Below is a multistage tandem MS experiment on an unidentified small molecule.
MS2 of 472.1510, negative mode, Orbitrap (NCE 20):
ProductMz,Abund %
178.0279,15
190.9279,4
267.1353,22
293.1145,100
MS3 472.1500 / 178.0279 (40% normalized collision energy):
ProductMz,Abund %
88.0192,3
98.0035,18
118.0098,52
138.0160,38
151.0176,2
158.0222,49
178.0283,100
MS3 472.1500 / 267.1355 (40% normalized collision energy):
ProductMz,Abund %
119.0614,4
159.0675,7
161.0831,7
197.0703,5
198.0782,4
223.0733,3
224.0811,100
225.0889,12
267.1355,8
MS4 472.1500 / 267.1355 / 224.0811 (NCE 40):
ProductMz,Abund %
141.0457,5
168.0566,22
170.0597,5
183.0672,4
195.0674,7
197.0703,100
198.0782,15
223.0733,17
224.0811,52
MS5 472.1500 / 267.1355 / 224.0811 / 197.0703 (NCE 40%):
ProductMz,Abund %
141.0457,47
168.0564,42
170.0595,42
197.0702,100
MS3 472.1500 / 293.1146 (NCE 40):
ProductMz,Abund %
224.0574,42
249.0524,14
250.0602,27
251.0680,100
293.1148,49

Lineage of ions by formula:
C22H18F4N7O-, minus C8H3F4NO gives C14H15N6-, minus C3H7 gives C11H8N6-, minus CHN gives C10H7N5-
How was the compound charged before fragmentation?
[M-H]-
Molecular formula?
C22H19F4N7O
Output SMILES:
CC(C)n1nc(-c2ccc(NC(=O)Nc3cc(C(F)(F)F)ccc3F)cc2)c2c(N)ncnc21
Identify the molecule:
AD80
